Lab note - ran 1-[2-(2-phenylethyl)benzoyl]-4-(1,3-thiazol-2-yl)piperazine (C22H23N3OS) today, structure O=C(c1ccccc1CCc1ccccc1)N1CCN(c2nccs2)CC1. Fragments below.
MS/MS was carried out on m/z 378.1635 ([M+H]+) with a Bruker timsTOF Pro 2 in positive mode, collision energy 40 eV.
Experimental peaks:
91.0546 | 4 [C7H7+]; 103.0547 | 100 [C8H7+]; 131.0496 | 80 [C9H7O+]; 179.0859 | 3 [C14H11+]; 181.1017 | 6 [C14H13+]
191.0864 | 7 [C15H11+]; 194.0735 | 4; 209.0966 | 18 [C15H13O+]
CCS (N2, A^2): 183.0
